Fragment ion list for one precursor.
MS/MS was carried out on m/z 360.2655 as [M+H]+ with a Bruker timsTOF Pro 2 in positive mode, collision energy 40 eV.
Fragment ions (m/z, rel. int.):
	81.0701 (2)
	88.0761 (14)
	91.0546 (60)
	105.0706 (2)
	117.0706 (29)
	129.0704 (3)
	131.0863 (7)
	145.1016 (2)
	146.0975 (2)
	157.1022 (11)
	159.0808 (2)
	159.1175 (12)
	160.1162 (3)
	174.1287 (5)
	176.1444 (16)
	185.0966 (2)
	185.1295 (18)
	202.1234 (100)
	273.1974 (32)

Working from [M+H]+: M = 360.2655 - 1.0073 = 359.2582 Da.
Within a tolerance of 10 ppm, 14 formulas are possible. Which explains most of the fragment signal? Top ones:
C21H33N3O2 +2.6 ppm, 99%
C11H31F2N9O2 +3.7 ppm, 56%
C16H34ClN7 +5.0 ppm, 42%
C26H33N -8.6 ppm, 47%
Formula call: C21H33N3O2 | +2.6 ppm | RDBE 7
Top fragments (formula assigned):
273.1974 C17H25N2O+, loss of morpholine (C4H9NO)
202.1234 C13H16NO+, loss of C8H18N2O
185.1295 C9H17N2O2+, loss of C12H17N
176.1444 C12H18N+, loss of C9H16N2O2
159.1175 C12H15+, loss of C9H19N3O2
157.1022 C12H13+, loss of C9H21N3O2
117.0706 C9H9+, loss of C12H25N3O2
91.0546 C7H7+, loss of C14H27N3O2; benzyl/tropylium
88.0761 C4H10NO+, loss of C17H24N2O
Substructures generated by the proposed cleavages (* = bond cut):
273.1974 *C(C)(C)CNC(=O)N1CCC(Cc2ccccc2)CC1
202.1234 *C(=O)N1CCC(Cc2ccccc2)CC1
185.1295 *C(=O)NCC(C)(C)N1CCOCC1
176.1444 *N1CCC(Cc2ccccc2)CC1
Final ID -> CC(C)(CNC(=O)N1CCC(Cc2ccccc2)CC1)N1CCOCC1 | C21H33N3O2
